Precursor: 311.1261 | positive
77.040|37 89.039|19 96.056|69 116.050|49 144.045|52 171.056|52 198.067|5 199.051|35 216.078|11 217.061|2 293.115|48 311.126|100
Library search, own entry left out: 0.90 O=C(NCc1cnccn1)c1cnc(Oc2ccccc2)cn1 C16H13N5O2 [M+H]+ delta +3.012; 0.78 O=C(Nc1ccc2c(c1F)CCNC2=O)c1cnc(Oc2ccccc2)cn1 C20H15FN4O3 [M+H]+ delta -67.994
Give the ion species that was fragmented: [M+H]+
Formula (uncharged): C15H14N6O2
Which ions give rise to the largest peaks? 293.115 C15H13N6O+, 216.078 C11H10N3O2+, 199.051 C11H7N2O2+, 198.067 C11H8N3O+, 171.056 C10H7N2O+, 96.056 C4H6N3+, 77.040 C6H5+
Which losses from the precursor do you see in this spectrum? H2O (water) to 293.115
List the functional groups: amide, benzene ring
Tentative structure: N(Cc1nc(C)n[nH]1)C(=O)c1cnc(Oc2ccccc2)cn1
Proposed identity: N-[(3-methyl-1H-1,2,4-triazol-5-yl)methyl]-5-phenoxypyrazine-2-carboxamide
Instrument: Bruker timsTOF Pro 2
Collision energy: 20/40/60 eV combined
Collision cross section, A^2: 181.4
